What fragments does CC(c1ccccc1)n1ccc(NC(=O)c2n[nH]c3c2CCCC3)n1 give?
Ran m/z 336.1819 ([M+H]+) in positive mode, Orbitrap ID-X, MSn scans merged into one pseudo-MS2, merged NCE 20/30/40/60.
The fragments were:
51.0229 9
79.0541 8 C6H7+
95.0491 12
105.0698 70 C8H9+
149.0709 33 C8H9N2O+
167.0816 83
214.1089 20 C11H12N5+
232.1195 100 C11H14N5O+
